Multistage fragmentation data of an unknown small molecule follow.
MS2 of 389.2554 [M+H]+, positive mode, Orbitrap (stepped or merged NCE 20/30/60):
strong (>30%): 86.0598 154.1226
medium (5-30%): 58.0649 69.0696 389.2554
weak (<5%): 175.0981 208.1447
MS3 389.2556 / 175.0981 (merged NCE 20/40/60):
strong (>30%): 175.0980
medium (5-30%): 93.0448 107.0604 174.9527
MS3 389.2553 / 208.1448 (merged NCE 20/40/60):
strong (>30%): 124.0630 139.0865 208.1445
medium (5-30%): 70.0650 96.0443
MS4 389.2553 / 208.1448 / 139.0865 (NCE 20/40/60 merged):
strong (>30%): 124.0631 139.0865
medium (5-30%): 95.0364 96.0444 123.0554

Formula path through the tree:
C21H33N4O3+, minus C10H15NO2 gives C11H18N3O+, minus C4H7N gives C7H11N2O+
- Formula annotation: C21H32N4O3
- In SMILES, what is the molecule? CN(C)c1ncccc1OC1CCN(C(=O)C2COCCN2CC2CCC2)C1
